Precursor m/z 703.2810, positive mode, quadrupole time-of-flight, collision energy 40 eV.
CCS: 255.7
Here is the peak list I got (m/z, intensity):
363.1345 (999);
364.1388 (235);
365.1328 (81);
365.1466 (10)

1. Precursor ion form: [2M+Na]+
2. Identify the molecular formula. C16H24N2O4S
3. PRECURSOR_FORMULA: C32H48N4NaO8S2+
4. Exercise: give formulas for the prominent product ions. 363.1345 C16H24N2NaO4S+
